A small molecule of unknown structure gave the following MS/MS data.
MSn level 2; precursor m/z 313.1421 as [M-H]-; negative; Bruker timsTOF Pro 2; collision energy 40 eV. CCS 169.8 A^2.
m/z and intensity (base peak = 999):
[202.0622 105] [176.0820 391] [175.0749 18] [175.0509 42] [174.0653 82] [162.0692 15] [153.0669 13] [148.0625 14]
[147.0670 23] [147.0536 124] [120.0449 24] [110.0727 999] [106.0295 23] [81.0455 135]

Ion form [M-H]-; neutral M computed as 313.1421 + 1.0073 = 314.1494.
Entry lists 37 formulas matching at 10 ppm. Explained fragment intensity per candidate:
C15H18N6O2 +0.8 ppm, 100%
C12H19FN6O3 -2.8 ppm, 95%
C10H19ClN10 +3.5 ppm, 100%
C13H17F3N6 +8.6 ppm, 99%
Candidates C15H18N6O2 and C10H19ClN10 share identical fragment coverage; final call C15H18N6O2 (+0.8 ppm, RDBE 10).
Peak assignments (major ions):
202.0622 C10H8N3O2-, loss of C5H9N3
176.0820 C9H10N3O-, loss of C6H7N3O
174.0653 C9H8N3O-, loss of C6H9N3O
110.0727 C5H8N3-, loss of C10H9N3O2
81.0455 C4H5N2-, loss of C11H12N4O2
Thus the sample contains 2-{5,7-dimethyl-2-oxo-1H,2H-pyrazolo[1,5-a]pyrimidin-6-yl}-N-[2-(1H-imidazol-2-yl)ethyl]acetamide (C15H18N6O2), drawn as Cc1nc2cc(=O)[nH]n2c(C)c1CC(=O)NCCc1ncc[nH]1.
